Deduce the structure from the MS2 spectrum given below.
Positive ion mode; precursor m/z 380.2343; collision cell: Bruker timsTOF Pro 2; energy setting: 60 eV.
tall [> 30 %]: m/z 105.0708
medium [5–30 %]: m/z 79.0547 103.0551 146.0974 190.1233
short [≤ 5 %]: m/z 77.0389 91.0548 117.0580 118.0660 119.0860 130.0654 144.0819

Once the [M+H]+ adduct is accounted for, M = 380.2343 - 1.0073 = 379.2270 Da.
Taking C23H29N3O2 from the 35 candidates at 10 ppm (+2.8 ppm error, RDBE 11).
Candidate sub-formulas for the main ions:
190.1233 C12H16NO+, loss of C11H14N2O
146.0974 C10H12N+, loss of C13H18N2O2
118.0660 C8H8N+, loss of C15H22N2O2
105.0708 C8H9+, loss of C15H21N3O2
103.0551 C8H7+, loss of C15H23N3O2
79.0547 C6H7+, loss of C17H23N3O2
77.0389 C6H5+, loss of C17H25N3O2; phenyl
These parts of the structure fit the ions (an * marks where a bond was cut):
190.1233 *Cc1ccccc1CN1CCOCC1
146.0974 *Cc1ccccc1CNC(*)C
118.0660 *N1CCc2ccccc21
Best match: 1-(2,3-dihydro-1H-indol-1-yl)-2-[({2-[(morpholin-4-yl)methyl]phenyl}methyl)amino]propan-1-one (C23H29N3O2), SMILES CC(NCc1ccccc1CN1CCOCC1)C(=O)N1CCc2ccccc21
